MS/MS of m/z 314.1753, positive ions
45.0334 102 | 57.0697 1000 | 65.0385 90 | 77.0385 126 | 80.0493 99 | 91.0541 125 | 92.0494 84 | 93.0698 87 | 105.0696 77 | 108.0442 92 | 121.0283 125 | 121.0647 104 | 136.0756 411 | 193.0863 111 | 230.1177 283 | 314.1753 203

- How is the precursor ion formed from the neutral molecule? [M+H]+
- Which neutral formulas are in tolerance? C11H25ClFN5O2 (-0.2 ppm), C10H25FN5O3P (+0.4 ppm), C19H23NO3 (+0.7 ppm), C14H24ClN5O (+3.5 ppm); 14 CHNOPSFCl formulas within 5 ppm
- Formula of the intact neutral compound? C19H23NO3
- Which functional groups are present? amide, benzene ring
- Molecular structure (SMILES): CC(C)(C)C(=O)Nc1ccccc1OCCOc1ccccc1
- MS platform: Orbitrap ID-X, MSn scans merged into one pseudo-MS2
- CE: merged NCE 20/30/40/60
